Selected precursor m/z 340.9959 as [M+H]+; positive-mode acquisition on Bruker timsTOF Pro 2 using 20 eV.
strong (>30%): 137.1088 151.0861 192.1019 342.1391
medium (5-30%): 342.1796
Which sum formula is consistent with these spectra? C13H13BrN2O2S. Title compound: N-[(5-bromothiophen-3-yl)methyl]-N-cyclopropyl-5-methyl-1,2-oxazole-3-carboxamide. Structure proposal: Cc1cc(C(=O)N(Cc2csc(Br)c2)C2CC2)no1.
